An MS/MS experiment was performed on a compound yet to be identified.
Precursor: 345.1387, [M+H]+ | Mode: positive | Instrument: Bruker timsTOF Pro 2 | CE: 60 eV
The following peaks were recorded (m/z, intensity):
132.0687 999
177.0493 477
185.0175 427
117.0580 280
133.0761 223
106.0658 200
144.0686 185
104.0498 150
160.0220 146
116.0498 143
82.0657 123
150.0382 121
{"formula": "C17H20N4O2S", "smiles": "CN1CC(CCNC(=O)Nc2csnc2-c2ccccc2)CC1=O", "name": "3-[2-(1-methyl-5-oxopyrrolidin-3-yl)ethyl]-1-(3-phenyl-1,2-thiazol-4-yl)urea"}
